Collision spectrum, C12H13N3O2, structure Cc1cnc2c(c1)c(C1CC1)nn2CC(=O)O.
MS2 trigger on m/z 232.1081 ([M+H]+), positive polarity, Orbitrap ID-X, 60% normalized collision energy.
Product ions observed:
146.0711 999 C8H8N3+
119.0601 498
117.0570 277
159.0915 237
92.0491 197
186.1025 120 C11H12N3+
41.0384 119 C3H5+
169.0760 115 C11H9N2+
